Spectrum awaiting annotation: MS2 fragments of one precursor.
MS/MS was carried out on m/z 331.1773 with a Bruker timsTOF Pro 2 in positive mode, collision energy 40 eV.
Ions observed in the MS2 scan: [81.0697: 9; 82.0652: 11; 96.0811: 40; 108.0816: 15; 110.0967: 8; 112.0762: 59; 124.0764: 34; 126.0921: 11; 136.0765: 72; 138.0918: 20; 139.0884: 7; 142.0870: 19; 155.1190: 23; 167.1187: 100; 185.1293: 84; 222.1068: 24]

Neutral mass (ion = [M+H]+): 331.1773 - 1.0073 = 330.1700 Da.
My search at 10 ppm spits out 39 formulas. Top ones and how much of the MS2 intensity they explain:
C14H23FN4O4 -0.9 ppm, 100%
C15H27N2O4P -2.5 ppm, 100%
C17H22N4O3 +2.5 ppm, 100%
Coverage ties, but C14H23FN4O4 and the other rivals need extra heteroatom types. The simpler C17H22N4O3 is right (+2.5 ppm; RDBE 9).
Assign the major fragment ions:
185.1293 C9H17N2O2+, loss of C8H6N2O
167.1187 C9H15N2O+, loss of C8H8N2O2
136.0765 C8H10NO+, loss of C9H13N3O2
112.0762 C6H10NO+, loss of C11H13N3O2
96.0811 C6H10N+, loss of C11H13N3O3
Possible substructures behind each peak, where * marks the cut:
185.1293 *CN1CCCC(O)(CC(=O)NC)C1
167.1187 *CN1CCCC(*)(CC(=O)NC)C1
Assigned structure CNC(=O)CC1(O)CCCN(Cc2nc(-c3ccccc3)no2)C1; molecular formula C17H22N4O3.
